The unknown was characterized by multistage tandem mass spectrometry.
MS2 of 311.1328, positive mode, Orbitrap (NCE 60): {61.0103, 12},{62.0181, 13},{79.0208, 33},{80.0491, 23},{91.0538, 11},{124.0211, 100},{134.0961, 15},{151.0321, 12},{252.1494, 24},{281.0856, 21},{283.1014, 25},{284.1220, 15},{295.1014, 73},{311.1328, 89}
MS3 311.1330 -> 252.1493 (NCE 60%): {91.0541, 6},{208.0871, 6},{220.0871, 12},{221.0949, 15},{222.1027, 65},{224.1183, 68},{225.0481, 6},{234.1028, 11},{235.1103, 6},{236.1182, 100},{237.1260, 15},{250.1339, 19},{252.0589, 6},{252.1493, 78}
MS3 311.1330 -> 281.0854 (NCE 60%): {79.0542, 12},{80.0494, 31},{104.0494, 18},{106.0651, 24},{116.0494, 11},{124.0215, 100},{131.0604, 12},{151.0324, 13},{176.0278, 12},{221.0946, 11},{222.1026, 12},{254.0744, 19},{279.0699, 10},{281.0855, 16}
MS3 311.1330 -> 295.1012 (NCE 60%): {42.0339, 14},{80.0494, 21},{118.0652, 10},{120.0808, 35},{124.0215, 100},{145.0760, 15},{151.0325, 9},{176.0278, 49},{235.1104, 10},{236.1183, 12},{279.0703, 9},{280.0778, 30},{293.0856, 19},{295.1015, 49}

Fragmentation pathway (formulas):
C17H19N4S+ -(CHNS)-> C16H18N3+
C17H19N4S+ -(C2H6)-> C15H13N4S+
C17H19N4S+ -(CH4)-> C16H15N4S+
Which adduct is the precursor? [M+H]+. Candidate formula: C17H18N4S. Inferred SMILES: CCc1nc(Nc2nc3ccccc3s2)nc2c1CCCC2. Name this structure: N-(1,3-benzothiazol-2-yl)-4-ethyl-5,6,7,8-tetrahydroquinazolin-2-amine.
